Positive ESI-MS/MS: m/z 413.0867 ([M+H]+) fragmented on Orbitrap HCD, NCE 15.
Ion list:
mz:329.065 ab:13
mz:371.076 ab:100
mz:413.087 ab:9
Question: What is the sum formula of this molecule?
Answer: C21H16O9
Question: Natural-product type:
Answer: Shikimates and Phenylpropanoids > Flavonoids
Question: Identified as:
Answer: 3,7,4'-Tri-O-Acetyl Kaempferol
Question: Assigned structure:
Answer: CC(=O)Oc1ccc(-c2oc3cc(OC(C)=O)cc(O)c3c(=O)c2OC(C)=O)cc1
Question: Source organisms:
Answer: Tetrapanax papyrifer
